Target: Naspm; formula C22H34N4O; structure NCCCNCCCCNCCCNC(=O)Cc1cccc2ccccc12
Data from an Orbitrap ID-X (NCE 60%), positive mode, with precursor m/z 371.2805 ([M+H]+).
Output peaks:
LARGE [>30%]: 226.1231 [C15H16NO+], 141.0698 [C11H9+], 112.1119 [C7H14N+], 84.0805 [C5H10N+]
MEDIUM [5-30%]: 129.1385 [C7H17N2+], 72.0805 [C4H10N+], 58.0650 [C3H8N+]
SMALL [<5%]: 170.0965 [C12H12N+], 153.0695 [C12H9+]
